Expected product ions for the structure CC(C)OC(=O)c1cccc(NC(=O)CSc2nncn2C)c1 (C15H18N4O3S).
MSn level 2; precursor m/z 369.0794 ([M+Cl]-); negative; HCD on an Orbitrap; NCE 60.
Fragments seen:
high: m/z 114.0125 [C3H4N3S-]
mid: m/z 55.0296	82.0404 [C3H4N3-]
